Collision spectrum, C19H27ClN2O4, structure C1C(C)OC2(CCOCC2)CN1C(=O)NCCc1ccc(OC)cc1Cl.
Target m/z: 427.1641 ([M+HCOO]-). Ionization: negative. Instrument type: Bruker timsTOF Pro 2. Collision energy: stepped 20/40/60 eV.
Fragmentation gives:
abundant, above 30% of base peak: m/z 140.002 [C7H5ClO-] 381.161 [C19H26ClN2O4-]
less abundant, 5-30%: m/z 160.039 [C9H6NO2-] 161.045 183.968 317.022
low abundance, below 5%: m/z 216.999 310.979 349.136 [C18H22ClN2O3-] 359.067
